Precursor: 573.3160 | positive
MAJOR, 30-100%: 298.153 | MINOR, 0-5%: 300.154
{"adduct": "[2M+Na]+", "neutral_mass": "275.1634", "formula": "C15H21N3O2", "fragments": "298.153 C15H21N3NaO2+", "instrument": "Bruker timsTOF Pro 2", "collision_energy": "60 eV", "ccs": "244.1"}
